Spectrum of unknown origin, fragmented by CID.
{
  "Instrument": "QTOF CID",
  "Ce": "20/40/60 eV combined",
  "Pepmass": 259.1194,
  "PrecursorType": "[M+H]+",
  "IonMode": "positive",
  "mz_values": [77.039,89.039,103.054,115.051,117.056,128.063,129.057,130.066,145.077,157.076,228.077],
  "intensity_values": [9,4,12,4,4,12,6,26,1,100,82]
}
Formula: C13H14N4O2
Smiles: CNC(=O)NC(=O)Cn1cc(-c2ccccc2)cn1
